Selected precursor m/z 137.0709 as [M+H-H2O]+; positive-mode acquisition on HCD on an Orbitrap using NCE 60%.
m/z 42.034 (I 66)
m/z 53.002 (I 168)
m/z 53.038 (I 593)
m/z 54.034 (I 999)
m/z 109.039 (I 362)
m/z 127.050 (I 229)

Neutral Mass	154.0742
Candidate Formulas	C7H10N2O2 (-0.3 ppm)
Formula	C7H10N2O2
Fragments	109.039 C5H5N2O+
